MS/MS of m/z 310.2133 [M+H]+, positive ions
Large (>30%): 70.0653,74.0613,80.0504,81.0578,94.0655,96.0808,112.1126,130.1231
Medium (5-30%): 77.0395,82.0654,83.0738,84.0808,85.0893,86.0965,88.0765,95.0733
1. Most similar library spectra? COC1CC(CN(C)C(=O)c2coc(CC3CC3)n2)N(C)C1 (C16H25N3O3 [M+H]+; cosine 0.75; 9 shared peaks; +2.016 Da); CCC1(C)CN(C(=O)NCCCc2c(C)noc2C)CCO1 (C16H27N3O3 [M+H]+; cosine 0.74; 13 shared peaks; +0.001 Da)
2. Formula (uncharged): C16H27N3O3
3. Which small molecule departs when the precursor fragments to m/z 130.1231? C9H12N2O2
4. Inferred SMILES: Cc1noc(C)c1C(C)CNC(=O)N1CCOC(C)(CC)C1
5. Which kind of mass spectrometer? Bruker timsTOF Pro 2
6. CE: 60 eV
7. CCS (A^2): 173.4
